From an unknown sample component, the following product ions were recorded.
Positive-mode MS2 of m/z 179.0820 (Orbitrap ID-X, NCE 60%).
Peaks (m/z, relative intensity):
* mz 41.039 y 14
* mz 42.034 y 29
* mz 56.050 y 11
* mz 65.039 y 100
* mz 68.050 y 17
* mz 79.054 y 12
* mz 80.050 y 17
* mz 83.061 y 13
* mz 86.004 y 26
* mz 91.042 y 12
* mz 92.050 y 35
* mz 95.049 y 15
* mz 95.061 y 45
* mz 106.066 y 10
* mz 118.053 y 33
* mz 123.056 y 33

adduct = [M+H-H2O]+
precursor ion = C9H11N2O2+
fragments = 118.053 C7H6N2+, 95.061 C5H7N2+, 92.050 C6H6N+
formula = C9H12N2O3
smiles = Cn1cc(C(=O)O)c(C2CCOC2)n1
